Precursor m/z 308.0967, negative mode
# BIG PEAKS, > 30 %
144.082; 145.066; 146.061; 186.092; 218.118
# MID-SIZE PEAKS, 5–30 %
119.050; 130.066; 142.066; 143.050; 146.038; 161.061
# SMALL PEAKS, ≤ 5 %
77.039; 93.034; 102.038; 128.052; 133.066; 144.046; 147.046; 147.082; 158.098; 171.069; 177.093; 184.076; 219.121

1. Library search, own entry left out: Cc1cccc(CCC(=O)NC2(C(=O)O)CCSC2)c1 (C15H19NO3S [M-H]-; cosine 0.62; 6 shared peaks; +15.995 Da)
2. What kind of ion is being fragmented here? [M-H]-
3. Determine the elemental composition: C15H19NO4S
4. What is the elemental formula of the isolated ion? C15H18NO4S-
5. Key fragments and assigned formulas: 218.118 C13H16NO2-, 186.092 C12H12NO-, 146.061 C9H8NO-, 145.066 C10H9O-, 144.082 C10H10N-
6. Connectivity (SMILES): COc1ccccc1CCC(=O)NC1(C(=O)O)CCSC1
7. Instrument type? Bruker timsTOF Pro 2
8. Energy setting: 40 eV
9. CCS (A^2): 172.7
